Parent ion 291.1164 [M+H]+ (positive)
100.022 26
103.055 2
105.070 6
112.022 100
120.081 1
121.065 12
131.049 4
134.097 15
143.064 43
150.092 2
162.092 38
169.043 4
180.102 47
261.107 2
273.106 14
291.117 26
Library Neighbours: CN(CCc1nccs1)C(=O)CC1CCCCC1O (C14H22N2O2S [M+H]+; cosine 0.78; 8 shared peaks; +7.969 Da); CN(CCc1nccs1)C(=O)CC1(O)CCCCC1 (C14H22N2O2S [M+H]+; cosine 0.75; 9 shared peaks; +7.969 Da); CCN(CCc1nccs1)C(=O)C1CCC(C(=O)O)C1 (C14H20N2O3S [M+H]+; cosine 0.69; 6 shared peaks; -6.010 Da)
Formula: C15H18N2O2S
Smiles: O=C(C(CO)c1ccccc1)N(C)CCc1nccs1
Instrument: Bruker timsTOF Pro 2
Collision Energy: 20 eV
Ccs: 165.8
